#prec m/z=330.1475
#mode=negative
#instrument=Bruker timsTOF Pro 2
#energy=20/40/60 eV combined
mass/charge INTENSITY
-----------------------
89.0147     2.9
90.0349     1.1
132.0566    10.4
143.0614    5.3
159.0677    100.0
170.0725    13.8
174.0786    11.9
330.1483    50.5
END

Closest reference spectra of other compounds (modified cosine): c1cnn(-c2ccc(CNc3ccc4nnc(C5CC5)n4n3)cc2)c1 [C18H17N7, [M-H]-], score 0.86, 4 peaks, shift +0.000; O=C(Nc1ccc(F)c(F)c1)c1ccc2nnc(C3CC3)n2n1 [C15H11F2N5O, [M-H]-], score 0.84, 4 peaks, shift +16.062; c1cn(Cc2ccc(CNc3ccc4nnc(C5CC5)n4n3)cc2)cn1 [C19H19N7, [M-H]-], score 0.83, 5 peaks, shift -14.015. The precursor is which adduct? [M-H]-. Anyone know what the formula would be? C18H17N7. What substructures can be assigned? benzene ring; pyrazole. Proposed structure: c1cc(-c2ccc(CNc3ccc4nnc(C5CC5)n4n3)cc2)[nH]n1.
